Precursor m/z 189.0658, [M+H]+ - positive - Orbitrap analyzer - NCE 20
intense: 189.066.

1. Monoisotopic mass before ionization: 188.0586
2. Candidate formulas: C10H8N2O2 (-0.3 ppm), C7H12ClF3 (+3.0 ppm), C5H9ClN6 (+4.3 ppm)
3. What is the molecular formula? C10H8N2O2
